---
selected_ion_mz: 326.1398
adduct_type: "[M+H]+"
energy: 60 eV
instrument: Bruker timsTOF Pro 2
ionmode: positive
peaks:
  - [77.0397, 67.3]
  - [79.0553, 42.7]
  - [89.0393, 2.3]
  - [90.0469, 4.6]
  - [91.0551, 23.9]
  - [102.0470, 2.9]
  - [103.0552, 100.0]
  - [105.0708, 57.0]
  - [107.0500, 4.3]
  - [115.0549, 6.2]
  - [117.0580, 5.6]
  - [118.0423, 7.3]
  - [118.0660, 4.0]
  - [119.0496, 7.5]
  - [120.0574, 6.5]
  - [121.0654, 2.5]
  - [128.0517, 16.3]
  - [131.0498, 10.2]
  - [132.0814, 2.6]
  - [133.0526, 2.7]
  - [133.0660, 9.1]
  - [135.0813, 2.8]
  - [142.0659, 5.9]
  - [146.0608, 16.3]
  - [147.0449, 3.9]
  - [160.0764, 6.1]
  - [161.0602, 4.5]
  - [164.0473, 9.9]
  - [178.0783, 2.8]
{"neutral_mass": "325.1314", "precursor_ion": "C19H20NO4+", "fragments": "146.0608 C9H8NO+, 131.0498 C9H7O+, 128.0517 C9H6N+, 105.0708 C8H9+, 103.0552 C8H7+, 91.0551 C7H7+, 79.0553 C6H7+, 77.0397 C6H5+", "diagnostic_ions": "91.0551 = benzyl/tropylium; 77.0397 = phenyl", "formula": "C19H19NO4", "rdbe": "11", "groups": "carboxylic acid; amide; methoxy; benzene ring", "name": "4-[2-({bicyclo[4.2.0]octa-1,3,5-trien-7-yl}formamido)ethyl]-3-methoxybenzoic acid", "smiles": "COc1cc(C(=O)O)ccc1CCNC(=O)C1Cc2ccccc21"}
